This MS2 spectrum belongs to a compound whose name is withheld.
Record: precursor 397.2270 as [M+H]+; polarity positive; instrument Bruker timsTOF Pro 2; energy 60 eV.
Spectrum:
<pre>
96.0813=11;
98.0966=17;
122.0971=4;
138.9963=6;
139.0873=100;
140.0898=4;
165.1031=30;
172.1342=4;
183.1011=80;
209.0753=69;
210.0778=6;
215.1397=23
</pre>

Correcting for [M+H]+, the parent compound comes out at 397.2270 - 1.0073 = 396.2197 Da.
formula_candidates=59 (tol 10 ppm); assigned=C19H32N4O3S; error=+0.5 ppm; rdbe=6
Explained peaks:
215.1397 C10H19N2O3+, loss of C9H14N2S
209.0753 C10H13N2OS+, loss of C9H20N2O2
172.1342 C9H18NO2+, loss of C10H15N3OS
165.1031 C9H13N2O+, loss of C10H20N2O2S
139.0873 C7H11N2O+, loss of C12H22N2O2S
138.9963 C5H3N2OS+, loss of C14H30N2O2
122.0971 C8H12N+, loss of C11H21N3O3S
98.0966 C6H12N+, loss of C13H21N3O3S
96.0813 C6H10N+, loss of C13H23N3O3S
Conclusion: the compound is COCC(O)CN1CCC(NC(=O)Nc2nc3c(s2)CCCCCC3)CC1, formula C19H32N4O3S.
